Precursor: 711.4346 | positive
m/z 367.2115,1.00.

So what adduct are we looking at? [2M+Na]+
Uncharged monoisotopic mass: 344.2212
So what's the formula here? C19H28N4O2
Which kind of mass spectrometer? Bruker timsTOF Pro 2
Which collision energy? 20 eV
Collision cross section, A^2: 275.2
